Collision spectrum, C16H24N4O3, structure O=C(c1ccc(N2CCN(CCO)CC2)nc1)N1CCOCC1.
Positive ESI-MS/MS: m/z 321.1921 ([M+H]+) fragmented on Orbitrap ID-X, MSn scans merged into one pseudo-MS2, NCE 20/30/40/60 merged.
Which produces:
51.0229[0.02]; 70.0647[0.02]; 78.0337[0.06]; 88.0754[0.03]; 94.0650[0.04]; 96.0442[0.03]; 121.0758[0.08]; 149.0707[0.36]; 175.0864[0.03]; 234.1237[1.00]; 260.1392[0.03]; 321.1922[0.28]
